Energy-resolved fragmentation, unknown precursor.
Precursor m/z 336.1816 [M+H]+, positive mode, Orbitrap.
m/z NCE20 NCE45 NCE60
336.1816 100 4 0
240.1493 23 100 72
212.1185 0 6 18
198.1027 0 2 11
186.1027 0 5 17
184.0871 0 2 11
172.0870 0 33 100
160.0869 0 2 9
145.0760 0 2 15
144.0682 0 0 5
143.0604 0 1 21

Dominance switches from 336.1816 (C19H22N5O+) to 172.0870 (C10H10N3+) across the collision energy range.
{"fragments": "240.1493 C15H18N3+, 212.1185 C13H14N3+, 198.1027 C12H12N3+, 186.1027 C11H12N3+, 184.0871 C11H10N3+, 172.0870 C10H10N3+, 145.0760 C9H9N2+, 143.0604 C9H7N2+", "formula": "C19H21N5O", "smiles": "c1cncc(OCC2CCN(c3nnc(C)c4ccccc34)CC2)n1"}
